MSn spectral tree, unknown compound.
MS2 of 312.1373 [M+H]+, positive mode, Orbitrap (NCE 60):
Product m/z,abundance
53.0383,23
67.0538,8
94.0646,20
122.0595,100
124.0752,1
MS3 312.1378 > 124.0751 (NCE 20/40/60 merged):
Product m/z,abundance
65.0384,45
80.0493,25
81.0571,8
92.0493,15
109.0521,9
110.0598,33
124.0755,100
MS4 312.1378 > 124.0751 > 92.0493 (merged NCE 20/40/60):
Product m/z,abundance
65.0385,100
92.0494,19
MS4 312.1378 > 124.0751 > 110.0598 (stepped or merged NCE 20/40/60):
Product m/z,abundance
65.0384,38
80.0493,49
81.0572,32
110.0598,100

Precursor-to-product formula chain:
C14H22N3O3S+ -(C7H12N2O2S)-> C7H10NO+ -(CH4O)-> C6H6N+
C14H22N3O3S+ -(C7H12N2O2S)-> C7H10NO+ -(CH2)-> C6H8NO+
1. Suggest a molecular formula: C14H21N3O3S
2. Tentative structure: COc1ccc(CN2CCN(S(=O)(=O)C3CC3)CC2)cn1
3. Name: 1-(CYCLOPROPANESULFONYL)-4-[(6-METHOXYPYRIDIN-3-YL)METHYL]PIPERAZINE
